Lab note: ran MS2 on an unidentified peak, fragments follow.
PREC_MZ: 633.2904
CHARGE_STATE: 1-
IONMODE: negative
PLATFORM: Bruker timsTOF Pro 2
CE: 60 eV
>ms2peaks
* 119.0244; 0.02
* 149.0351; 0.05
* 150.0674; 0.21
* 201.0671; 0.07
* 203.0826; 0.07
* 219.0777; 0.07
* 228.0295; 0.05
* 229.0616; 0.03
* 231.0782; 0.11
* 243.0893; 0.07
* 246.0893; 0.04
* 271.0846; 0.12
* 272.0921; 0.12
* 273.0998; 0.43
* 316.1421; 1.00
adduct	[2M-H]-
formula	C15H19N5O3
groups	amide, pyridine, piperidine
smiles	CN(C)c1noc(C2CCCN(C(=O)c3cncc(O)c3)C2)n1
